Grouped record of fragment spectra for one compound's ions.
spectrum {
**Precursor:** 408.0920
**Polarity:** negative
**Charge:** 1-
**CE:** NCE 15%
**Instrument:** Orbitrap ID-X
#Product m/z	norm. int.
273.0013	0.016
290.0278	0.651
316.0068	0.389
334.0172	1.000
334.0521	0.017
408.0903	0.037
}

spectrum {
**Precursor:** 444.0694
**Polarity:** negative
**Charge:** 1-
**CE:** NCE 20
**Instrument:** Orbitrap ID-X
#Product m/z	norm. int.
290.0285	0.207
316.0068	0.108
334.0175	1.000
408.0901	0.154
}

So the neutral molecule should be 409.0993 from 408.0920 as [M-H]-, 409.1000 from 444.0694 as [M+Cl]-.
1. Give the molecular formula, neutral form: C18H24BrN3O3
2. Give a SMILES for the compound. CC(C)(C)OC(=O)N1C2CCC(C2)C1C(=O)Nc1ccc(Br)cc1N
